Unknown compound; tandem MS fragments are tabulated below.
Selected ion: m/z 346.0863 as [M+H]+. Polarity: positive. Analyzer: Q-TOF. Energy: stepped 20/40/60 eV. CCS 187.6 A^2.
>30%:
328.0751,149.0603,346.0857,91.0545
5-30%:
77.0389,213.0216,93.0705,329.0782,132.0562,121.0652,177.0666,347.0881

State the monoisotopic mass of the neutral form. 345.0783
Any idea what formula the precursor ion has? C16H16N3O4S+
What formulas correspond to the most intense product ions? 328.0751 C16H14N3O3S+, 213.0216 C9H9O4S+, 149.0603 C9H9O2+, 132.0562 C7H6N3+, 121.0652 C8H9O+, 93.0705 C7H9+, 91.0545 C7H7+, 77.0389 C6H5+
Fragment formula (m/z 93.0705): C7H9+
Characteristic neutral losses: H2O (water) to 328.0751
What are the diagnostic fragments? 77.0389 = phenyl
Formula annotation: C16H15N3O4S
Double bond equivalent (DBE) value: 11
Identify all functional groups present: carboxylic acid, nitrile, sulfonamide, benzene ring, pyridine
Assigned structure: Cc1cc(S(=O)(=O)NCc2ccc(C#N)cn2)cc(C(=O)O)c1C
